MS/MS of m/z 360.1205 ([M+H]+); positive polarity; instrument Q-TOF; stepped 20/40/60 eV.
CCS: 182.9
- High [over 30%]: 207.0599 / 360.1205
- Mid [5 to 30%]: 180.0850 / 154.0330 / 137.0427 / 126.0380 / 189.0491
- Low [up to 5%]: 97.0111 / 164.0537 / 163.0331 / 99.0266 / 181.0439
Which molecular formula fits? C18H21N3OS2. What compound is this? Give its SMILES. Cc1sc2nc(C(C)N3CCCC3c3ccsc3)[nH]c(=O)c2c1C.
